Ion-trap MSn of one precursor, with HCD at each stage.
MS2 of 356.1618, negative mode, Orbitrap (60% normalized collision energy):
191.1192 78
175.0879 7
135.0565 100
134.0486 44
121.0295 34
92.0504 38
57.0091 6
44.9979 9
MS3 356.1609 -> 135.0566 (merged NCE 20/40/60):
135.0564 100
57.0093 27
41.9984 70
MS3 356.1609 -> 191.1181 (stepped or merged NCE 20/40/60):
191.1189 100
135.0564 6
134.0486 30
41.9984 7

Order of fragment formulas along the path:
C19H22N3O4- -(C12H15NO3)-> C7H7N2O-
C19H22N3O4- -(C8H7NO3)-> C11H15N2O-
{"adduct": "[M+HCOO]-", "formula": "C18H21N3O2", "smiles": "C(=O)(Nc1ccccc1)NN(C(=O)c1ccccc1)C(C)(C)C"}
